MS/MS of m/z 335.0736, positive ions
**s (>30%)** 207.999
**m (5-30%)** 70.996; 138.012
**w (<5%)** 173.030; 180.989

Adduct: [M+H]+
Molecular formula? C15H15ClN4OS
Which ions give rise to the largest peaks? 207.999 C10H7ClNS+
What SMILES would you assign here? Cc1nc(CN(C)Cc2csc(-c3ccc(Cl)cc3)n2)no1
Which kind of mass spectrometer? Bruker timsTOF Pro 2
CE: 40 eV
CCS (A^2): 176.4
